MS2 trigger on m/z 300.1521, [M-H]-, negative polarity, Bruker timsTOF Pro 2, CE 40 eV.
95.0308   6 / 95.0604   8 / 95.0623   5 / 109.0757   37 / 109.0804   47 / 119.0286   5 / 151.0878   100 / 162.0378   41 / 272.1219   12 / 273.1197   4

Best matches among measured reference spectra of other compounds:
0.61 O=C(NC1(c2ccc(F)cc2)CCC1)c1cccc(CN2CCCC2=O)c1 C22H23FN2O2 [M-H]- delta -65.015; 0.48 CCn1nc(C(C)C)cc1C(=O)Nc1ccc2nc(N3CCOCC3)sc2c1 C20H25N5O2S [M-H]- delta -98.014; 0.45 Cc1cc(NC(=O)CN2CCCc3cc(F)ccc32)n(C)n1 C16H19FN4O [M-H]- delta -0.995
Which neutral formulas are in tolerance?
C9H22ClF2N7 (+0.2 ppm), C17H20FN3O (+1.1 ppm), C15H25FNO2P (-4.4 ppm), C13H26ClF2NO2 (-8.8 ppm), C10H25FN3O4P (+9.0 ppm); 21 CHNOPSFCl formulas within 10 ppm
Elemental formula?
C17H20FN3O
Which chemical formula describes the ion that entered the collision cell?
C17H19FN3O-
Fragment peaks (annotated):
272.1219 C15H15FN3O-, 162.0378 C9H5FNO-, 109.0757 C6H9N2-
What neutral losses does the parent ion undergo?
C2H4 (ethylene) to 272.1219
Groups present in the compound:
amide, benzene ring, pyrazole, aryl fluoride
Suggested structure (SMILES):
CCc1cc(C(=O)NC2(c3cccc(F)c3)CCC2)n(C)n1
